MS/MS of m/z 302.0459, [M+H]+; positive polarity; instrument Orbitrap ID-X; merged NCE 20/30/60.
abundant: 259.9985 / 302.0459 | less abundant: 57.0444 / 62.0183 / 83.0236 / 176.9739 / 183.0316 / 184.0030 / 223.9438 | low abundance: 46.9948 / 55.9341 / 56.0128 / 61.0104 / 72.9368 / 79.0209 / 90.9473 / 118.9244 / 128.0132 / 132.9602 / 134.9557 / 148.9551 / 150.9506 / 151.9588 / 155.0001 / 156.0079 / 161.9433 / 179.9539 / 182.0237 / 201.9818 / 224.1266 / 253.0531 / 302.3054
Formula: C12H13Cl2N3O2
Groups: benzene ring; aryl chloride
Smiles: Cc1n[nH]c(=O)n1-c1cc(OC(C)C)c(Cl)cc1Cl
